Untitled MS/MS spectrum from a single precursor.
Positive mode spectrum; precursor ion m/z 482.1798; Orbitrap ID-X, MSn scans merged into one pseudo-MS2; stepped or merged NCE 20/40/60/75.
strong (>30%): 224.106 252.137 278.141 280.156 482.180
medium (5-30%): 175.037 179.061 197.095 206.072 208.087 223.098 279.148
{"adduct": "[M+H]+", "formula": "C25H22F3N5O2", "name": "RIPK1-IN-7", "smiles": "CCn1cc(-c2ccc3c(c2)CCN3C(=O)Cc2cccc(OC(F)(F)F)c2)c2c(N)ncnc21"}
